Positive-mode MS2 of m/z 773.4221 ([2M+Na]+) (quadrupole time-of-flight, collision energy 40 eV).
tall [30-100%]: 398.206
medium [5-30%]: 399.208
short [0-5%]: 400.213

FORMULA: C20H29N3O4
